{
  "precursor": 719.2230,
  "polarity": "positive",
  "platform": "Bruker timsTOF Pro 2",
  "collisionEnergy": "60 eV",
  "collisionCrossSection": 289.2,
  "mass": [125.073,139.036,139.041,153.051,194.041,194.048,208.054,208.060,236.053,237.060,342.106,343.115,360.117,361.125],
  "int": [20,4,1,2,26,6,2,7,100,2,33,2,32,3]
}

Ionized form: [2M+H]+
Neutral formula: C18H15F2N3O3
Assign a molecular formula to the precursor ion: C36H31F4N6O6+
Substructure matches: amide; benzene ring; pyridine; aryl fluoride
Suggested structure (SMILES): Cn1cc(NC(=O)CCc2ncc(-c3c(F)cccc3F)o2)ccc1=O
